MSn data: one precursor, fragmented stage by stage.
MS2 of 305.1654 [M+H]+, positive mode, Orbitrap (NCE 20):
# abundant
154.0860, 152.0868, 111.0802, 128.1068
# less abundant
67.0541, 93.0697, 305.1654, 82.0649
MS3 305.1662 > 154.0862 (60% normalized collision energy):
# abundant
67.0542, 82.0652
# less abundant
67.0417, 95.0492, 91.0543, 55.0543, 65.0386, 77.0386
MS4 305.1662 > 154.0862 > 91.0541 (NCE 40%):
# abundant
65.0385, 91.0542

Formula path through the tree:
C17H22FN2O2+ -(C9H10FN)-> C8H12NO2+ -(CH5NO2)-> C7H7+
Question: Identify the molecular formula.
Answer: C17H21FN2O2
Question: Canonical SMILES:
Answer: O=C(NC1CC1c1cccc(F)c1)N1C2CCC1C(CO)C2
